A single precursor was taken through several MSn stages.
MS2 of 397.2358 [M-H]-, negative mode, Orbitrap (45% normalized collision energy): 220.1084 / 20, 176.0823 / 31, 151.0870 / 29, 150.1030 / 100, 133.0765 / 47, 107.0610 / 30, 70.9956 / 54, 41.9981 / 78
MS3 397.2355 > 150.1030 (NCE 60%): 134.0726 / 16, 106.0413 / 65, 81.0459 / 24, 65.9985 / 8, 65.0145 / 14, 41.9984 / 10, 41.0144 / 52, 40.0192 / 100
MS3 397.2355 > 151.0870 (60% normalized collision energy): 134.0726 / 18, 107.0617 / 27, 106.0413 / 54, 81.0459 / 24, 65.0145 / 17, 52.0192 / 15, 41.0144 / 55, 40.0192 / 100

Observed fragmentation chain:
C21H29N6O2- -(C13H17N3O2)-> C8H12N3-
C21H29N6O2- -(C13H18N4O)-> C8H11N2O-
FORMULA: C21H30N6O2
SMILES: Cc1cc(N2CCN(C(=O)c3n[nH]c4c3CC(C)OC4C)CC2)nc(C(C)C)n1
